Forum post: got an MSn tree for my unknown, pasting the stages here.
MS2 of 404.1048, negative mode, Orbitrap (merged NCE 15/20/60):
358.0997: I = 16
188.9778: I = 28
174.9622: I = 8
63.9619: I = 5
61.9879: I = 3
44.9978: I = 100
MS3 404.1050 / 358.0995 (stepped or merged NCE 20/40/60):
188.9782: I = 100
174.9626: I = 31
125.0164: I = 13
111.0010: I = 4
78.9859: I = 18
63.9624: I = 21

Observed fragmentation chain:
C16H23ClN3O5S-, minus CH2O2 gives C15H21ClN3O3S-
Adduct	[M+HCOO]-
Formula	C15H22ClN3O3S
Smiles	CCN1CCN(C(=O)NCCS(=O)(=O)c2ccc(Cl)cc2)CC1
